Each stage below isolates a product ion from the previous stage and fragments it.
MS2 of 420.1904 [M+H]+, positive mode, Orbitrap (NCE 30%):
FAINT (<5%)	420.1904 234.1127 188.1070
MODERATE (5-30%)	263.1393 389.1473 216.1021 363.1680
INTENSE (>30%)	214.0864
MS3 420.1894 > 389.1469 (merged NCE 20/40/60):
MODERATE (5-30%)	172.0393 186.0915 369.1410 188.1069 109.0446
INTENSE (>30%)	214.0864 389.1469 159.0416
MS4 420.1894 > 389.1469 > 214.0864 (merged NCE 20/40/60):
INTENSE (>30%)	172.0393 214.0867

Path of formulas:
C22H25F3N3O2+ -(CH5N)-> C21H20F3N2O2+ -(C8H8F3N)-> C13H12NO2+
Identify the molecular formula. C22H24F3N3O2
Record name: N-METHYL-3-[3-({[4-(TRIFLUOROMETHYL)PHENYL]METHYL}CARBAMOYL)PHENYL]PIPERIDINE-1-CARBOXAMIDE
Proposed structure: CNC(=O)N1CCCC(c2cccc(C(=O)NCc3ccc(C(F)(F)F)cc3)c2)C1
